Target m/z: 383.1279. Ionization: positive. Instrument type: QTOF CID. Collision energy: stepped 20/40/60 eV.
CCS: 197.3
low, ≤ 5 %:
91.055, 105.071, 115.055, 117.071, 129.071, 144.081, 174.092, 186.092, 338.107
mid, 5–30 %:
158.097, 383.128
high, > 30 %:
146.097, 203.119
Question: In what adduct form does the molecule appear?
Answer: [M+H]+
Question: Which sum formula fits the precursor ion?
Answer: C20H20ClN4O2+
Question: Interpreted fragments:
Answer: 158.097 C11H12N+, 146.097 C10H12N+, 129.071 C10H9+
Question: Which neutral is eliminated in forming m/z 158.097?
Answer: C9H8ClN3O2
Question: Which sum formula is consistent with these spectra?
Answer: C20H19ClN4O2
Question: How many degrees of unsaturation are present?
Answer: 13
Question: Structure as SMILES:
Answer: C1N(Cc2nnc(-c3cccc(Cl)c3)o2)CCC1(C(N)=O)c1ccccc1
